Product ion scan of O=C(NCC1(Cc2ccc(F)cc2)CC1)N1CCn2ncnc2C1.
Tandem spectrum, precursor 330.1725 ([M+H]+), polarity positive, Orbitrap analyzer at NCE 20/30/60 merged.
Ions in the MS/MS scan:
330.174[46] | 180.088[100] | 168.088[47] | 163.092[74] | 151.061[68] | 148.068[7] | 135.060[30] | 123.060[10] | 111.055[31] | 110.035[7] | 109.045[82] | 108.056[8] | 83.024[9] | 69.045[11] | 56.013[39] | 42.034[8].
